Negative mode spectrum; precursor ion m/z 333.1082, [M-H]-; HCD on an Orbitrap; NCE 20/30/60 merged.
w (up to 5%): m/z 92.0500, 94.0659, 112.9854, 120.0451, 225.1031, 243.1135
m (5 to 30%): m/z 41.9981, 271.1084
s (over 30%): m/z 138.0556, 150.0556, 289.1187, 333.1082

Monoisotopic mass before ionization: 334.1165
MS2 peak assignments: 289.1187 C15H17N2O4-, 271.1084 C15H15N2O3-, 150.0556 C8H8NO2-, 138.0556 C7H8NO2-, 41.9981 CNO-
Identify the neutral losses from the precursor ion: CO2 (carbon dioxide) to 289.1187
Composition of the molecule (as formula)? C16H18N2O6
What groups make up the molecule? carboxylic acid, amide, methoxy, primary amine, benzene ring
Elucidated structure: COc1cccc(C(=O)NC2CC(N)(C(=O)O)C3C(C(=O)O)C23)c1
